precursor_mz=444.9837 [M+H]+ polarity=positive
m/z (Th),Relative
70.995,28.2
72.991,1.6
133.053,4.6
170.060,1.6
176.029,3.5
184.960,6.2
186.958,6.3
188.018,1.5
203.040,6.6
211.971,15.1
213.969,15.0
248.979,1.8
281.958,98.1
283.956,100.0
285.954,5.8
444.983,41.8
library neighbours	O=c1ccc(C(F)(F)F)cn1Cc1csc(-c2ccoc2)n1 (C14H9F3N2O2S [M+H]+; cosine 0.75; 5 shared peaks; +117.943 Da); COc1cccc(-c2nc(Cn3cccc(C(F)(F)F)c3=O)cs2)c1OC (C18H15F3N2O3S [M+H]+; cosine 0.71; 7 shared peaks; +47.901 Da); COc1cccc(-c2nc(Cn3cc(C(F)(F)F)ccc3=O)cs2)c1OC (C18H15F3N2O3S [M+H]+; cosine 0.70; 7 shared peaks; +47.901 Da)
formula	C17H12BrF3N2O2S
smiles	c1(=O)ccc(C(F)(F)F)cn1Cc1csc(-c2cc(Br)ccc2OC)n1
instrument	Bruker timsTOF Pro 2
collision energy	20/40/60 eV combined
ccs	188.4
